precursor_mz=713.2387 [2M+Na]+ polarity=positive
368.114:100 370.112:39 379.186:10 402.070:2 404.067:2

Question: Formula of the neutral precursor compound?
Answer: C18H20ClN3O2
Question: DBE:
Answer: 10
Question: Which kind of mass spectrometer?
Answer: Bruker timsTOF Pro 2
Question: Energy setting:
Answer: 40 eV
Question: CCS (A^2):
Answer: 251.5
